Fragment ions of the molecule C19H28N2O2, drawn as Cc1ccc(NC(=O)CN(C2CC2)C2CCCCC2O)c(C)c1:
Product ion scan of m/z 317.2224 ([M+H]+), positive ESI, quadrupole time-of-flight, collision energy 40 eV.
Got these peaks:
strong at m/z 70.0655 [C4H8N+]; 81.0702 [C6H9+]; 110.0968 [C7H12N+]; 122.0969 [C8H12N+]; 168.1390 [C10H18NO+].
medium at m/z 79.0547 [C6H7+]; 118.0652 [C8H8N+]; 134.0967 [C9H12N+]; 147.0668 [C9H9NO+]; 148.1121 [C10H14N+]; 150.1279 [C10H16N+]; 162.1280 [C11H16N+].
Collision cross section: 179.5
